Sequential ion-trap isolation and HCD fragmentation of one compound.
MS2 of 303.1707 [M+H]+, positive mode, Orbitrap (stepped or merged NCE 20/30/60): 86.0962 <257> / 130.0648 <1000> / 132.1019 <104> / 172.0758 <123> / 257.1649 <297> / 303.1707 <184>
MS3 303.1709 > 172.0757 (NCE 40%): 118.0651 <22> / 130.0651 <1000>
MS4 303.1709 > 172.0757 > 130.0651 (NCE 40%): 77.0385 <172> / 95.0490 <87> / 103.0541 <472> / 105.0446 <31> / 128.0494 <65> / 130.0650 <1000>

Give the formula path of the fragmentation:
C17H23N2O3+ -(C6H13NO2)-> C11H10NO+ -(C2H2O)-> C9H8N+
Q: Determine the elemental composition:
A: C17H22N2O3
Q: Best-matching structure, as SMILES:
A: CC(C)CC(NC(=O)CCn1ccc2ccccc21)C(=O)O
